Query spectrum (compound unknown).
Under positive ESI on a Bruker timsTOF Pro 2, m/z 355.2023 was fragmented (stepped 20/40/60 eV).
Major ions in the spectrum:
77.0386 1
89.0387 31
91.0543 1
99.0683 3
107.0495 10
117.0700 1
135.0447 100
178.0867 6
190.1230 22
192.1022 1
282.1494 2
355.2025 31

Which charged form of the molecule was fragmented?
[M+H]+
Exact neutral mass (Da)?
354.1943
Determine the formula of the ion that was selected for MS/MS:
C21H27N2O3+
Write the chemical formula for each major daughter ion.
190.1230 C12H16NO+; 135.0447 C8H7O2+; 89.0387 C7H5+
Annotate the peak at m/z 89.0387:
C7H5+
How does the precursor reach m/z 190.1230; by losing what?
C9H11NO2
From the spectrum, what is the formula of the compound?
C21H26N2O3
Unsaturation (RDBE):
10
What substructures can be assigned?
amide; alcohol; tertiary amine; benzene ring; morpholine
Deduced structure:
C(O)c1cccc(C(=O)N(C)CC2OCCN(C)C2c2ccccc2)c1
